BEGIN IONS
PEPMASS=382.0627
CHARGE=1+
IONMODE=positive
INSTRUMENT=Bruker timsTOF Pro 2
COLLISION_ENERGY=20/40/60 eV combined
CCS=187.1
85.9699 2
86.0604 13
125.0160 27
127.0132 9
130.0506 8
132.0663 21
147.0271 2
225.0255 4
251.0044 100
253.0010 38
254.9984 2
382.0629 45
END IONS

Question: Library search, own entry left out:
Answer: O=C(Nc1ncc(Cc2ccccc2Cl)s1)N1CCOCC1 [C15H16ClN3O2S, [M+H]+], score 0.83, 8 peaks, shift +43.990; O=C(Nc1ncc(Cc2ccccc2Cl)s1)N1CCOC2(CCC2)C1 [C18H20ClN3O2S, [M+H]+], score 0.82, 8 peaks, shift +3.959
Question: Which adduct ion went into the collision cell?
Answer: [M+H]+
Question: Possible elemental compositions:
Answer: C11H19ClF2NO7P (-0.4 ppm), C16H16ClN3O4S (+1.1 ppm), C13H12ClN7O5 (-9.0 ppm); 168 CHNOPSFCl formulas within 10 ppm
Question: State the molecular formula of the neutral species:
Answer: C16H16ClN3O4S
Question: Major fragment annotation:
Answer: 251.0044 C11H8ClN2OS+; 132.0663 C5H10NO3+; 130.0506 C5H8NO3+; 125.0160 C7H6Cl+; 86.0604 C4H8NO+
Question: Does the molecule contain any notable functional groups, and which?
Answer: carboxylic acid, urea, benzene ring, morpholine, thiazole, aryl chloride
Question: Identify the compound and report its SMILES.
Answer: O=C(O)C1CN(C(=O)Nc2ncc(Cc3ccccc3Cl)s2)CCO1
Question: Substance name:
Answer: 4-({5-[(2-chlorophenyl)methyl]-1,3-thiazol-2-yl}carbamoyl)morpholine-2-carboxylic acid
